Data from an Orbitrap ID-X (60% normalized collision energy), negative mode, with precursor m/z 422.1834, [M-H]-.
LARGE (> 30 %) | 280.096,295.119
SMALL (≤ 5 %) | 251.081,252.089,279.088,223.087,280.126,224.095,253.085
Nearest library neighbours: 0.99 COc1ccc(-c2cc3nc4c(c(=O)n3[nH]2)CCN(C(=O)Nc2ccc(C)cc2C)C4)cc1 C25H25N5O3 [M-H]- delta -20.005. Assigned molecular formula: C22H25N5O4. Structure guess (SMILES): COc1ccc(-c2cc3nc4c(c(=O)n3[nH]2)CCN(C(=O)NCC2CCCO2)C4)cc1.
